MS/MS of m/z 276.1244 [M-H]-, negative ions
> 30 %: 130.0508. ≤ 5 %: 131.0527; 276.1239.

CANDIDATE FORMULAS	C15H19NO4 (+1.0 ppm), C13H21F2NOS (+1.7 ppm), C10H20ClN5O2 (+4.1 ppm), C9H20N5O3P (+4.7 ppm), C13H24FNS2 (-6.3 ppm); 15 CHNOPSFCl formulas within 10 ppm
FORMULA	C15H19NO4
FRAGMENTS	130.0508 C5H8NO3-
GROUPS	carboxylic acid; amide; benzene ring; morpholine
SMILES	Cc1ccc(C)c(CC(=O)N2CCOC(C(=O)O)C2)c1
INSTRUMENT	Bruker timsTOF Pro 2
COLLISION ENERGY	20 eV
CCS	168.1
